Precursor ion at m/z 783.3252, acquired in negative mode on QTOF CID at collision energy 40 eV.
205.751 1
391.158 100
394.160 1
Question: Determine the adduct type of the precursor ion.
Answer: [2M-H]-
Question: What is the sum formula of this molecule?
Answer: C19H22F2N4O3
